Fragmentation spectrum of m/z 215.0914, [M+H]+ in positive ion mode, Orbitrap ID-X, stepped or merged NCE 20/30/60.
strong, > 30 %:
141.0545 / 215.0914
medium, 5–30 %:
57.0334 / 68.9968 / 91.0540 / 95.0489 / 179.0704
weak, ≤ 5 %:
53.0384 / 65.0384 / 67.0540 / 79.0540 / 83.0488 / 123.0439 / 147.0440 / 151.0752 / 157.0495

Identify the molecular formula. C10H14O5
Functional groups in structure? alcohol; methoxy
Best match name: (-)-annularin C
Resolved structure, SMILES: CCC(O)c1oc(=O)cc(OC)c1CO
